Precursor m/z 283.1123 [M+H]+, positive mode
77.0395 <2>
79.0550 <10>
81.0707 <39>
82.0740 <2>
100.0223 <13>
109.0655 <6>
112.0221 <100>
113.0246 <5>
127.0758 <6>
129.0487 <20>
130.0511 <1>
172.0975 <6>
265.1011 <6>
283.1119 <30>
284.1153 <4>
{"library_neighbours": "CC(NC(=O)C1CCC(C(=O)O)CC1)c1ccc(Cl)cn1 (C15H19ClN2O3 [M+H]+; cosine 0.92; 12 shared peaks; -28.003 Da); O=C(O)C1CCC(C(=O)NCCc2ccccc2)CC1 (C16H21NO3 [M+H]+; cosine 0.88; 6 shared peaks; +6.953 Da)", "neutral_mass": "282.1038", "candidate_formulas": "C10H16F6O2 (-1.5 ppm), C13H18N2O3S (+4.3 ppm), C8H19ClN6OS (+7.3 ppm); 31 CHNOPSFCl formulas within 10 ppm", "formula": "C13H18N2O3S", "fragments": "129.0487 C5H9N2S+; 112.0221 C5H6NS+; 81.0707 C6H9+", "smiles": "O=C(O)C1CCC(C(=O)NCCc2nccs2)CC1", "instrument": "Bruker timsTOF Pro 2", "collision_energy": "stepped 20/40/60 eV", "ccs": "169.9"}
